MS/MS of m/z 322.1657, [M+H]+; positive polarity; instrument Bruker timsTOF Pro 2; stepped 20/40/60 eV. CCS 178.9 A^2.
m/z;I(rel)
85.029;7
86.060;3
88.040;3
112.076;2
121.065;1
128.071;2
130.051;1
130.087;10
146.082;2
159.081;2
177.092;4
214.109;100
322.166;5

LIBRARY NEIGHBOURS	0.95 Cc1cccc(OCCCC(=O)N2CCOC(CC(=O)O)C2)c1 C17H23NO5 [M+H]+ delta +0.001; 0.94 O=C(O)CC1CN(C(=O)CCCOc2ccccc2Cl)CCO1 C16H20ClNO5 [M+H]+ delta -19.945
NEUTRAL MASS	321.1576
FORMULA	C17H23NO5
FRAGMENTS	214.109 C10H16NO4+, 130.087 C6H12NO2+, 85.029 C4H5O2+
SMILES	Cc1ccccc1OCCCC(=O)N1CCOC(CC(=O)O)C1
